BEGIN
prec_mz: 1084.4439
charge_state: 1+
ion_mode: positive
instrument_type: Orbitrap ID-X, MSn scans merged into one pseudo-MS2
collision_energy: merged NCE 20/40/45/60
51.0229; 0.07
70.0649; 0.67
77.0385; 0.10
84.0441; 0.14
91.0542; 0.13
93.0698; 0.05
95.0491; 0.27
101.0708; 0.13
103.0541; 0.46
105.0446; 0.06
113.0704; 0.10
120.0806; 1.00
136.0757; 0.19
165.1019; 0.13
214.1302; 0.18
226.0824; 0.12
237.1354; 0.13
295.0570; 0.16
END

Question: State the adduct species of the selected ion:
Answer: [M+H]+
Question: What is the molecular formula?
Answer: C46H65N15O12S2
Question: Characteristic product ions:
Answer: 136.0757 = tyrosine immonium; 120.0806 = phenylalanine immonium; 91.0542 = benzyl/tropylium; 77.0385 = phenyl
Question: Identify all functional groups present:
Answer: amide; lactam; phenol; primary amine; guanidine; benzene ring; pyrrolidine
Question: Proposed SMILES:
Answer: NC(=O)CCC1NC(=O)C(Cc2ccccc2)NC(=O)C(Cc2ccc(O)cc2)NC(=O)C(N)CSSCC(C(=O)N2CCCC2C(=O)NC(CCCN=C(N)N)C(=O)NCC(N)=O)NC(=O)C(CC(N)=O)NC1=O
Question: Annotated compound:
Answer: Argipressin
